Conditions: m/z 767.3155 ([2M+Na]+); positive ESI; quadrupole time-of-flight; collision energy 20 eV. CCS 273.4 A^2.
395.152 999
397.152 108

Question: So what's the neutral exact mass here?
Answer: 372.1620
Question: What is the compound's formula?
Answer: C19H24N4O2S
Question: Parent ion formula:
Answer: C38H48N8NaO4S2+
